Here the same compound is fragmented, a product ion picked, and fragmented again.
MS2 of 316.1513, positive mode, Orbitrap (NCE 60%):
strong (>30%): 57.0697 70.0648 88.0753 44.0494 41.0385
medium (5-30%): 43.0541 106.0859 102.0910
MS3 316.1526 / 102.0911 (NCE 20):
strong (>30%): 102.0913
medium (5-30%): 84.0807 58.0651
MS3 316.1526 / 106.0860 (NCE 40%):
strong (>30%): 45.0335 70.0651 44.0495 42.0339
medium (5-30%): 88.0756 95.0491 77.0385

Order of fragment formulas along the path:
C16H23NNaO4+, minus C11H11NaO3 gives C5H12NO+
{"adduct": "[M+Na]+", "formula": "C16H23NO4", "smiles": "CCCCCC(=O)NC(Cc1ccc(O)cc1)C(=O)OC", "name": "Defensamide"}
